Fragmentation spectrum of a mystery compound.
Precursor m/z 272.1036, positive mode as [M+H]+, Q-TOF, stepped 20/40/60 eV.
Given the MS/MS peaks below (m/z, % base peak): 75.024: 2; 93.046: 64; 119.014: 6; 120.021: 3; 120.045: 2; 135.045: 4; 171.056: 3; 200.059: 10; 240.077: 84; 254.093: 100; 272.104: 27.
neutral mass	271.0957
precursor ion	C14H14N3O3+
formula	C14H13N3O3
groups	ester, amide, methoxy, benzene ring, pyrimidine
smiles	COC(=O)c1cccc(NC(=O)c2ccnc(C)n2)c1
name	methyl 3-(2-methylpyrimidine-4-amido)benzoate
